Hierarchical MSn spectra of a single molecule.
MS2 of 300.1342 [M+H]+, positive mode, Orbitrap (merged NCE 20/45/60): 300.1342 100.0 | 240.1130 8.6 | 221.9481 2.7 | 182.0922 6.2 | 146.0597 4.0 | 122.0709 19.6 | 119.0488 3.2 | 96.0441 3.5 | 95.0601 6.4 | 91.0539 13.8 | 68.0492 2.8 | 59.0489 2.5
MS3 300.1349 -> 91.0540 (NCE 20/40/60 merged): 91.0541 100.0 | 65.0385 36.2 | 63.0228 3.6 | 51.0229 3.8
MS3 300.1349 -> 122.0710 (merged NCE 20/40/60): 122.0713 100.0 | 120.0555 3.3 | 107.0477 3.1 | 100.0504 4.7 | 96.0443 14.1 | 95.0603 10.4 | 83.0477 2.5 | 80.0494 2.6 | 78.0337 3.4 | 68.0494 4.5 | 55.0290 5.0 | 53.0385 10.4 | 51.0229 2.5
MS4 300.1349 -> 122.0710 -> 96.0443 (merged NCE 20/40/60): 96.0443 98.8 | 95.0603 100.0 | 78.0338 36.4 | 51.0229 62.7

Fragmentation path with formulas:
C16H18N3O3+ -(C9H11N3O3)-> C7H7+
C16H18N3O3+ -(C10H10O3)-> C6H8N3+
1. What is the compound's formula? C16H17N3O3
2. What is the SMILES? COC(=O)C1CCn2c(nnc2C2Cc3ccccc3O2)C1
